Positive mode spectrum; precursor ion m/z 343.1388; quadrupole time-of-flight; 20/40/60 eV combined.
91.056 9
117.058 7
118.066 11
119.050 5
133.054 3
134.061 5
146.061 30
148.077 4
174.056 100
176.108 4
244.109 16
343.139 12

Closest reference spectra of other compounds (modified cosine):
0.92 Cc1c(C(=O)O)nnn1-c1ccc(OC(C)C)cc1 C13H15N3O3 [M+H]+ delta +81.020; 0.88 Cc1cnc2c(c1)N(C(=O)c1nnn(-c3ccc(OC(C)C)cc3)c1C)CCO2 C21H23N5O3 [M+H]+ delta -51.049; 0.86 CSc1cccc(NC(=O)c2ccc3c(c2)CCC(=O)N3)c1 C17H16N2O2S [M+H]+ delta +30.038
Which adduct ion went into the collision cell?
[M+H]+
So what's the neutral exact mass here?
342.1304
Candidate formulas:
C10H15FN10O3 (+0.8 ppm), C8H17F3N10S (+1.4 ppm), C15H17F3N4O2 (+3.4 ppm), C9H20ClFN8O3 (-4.6 ppm); 66 CHNOPSFCl formulas within 10 ppm
Best-fit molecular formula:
C15H17F3N4O2
Putative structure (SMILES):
Cc1c(C(=O)NCC(F)(F)F)nnn1-c1ccc(OC(C)C)cc1
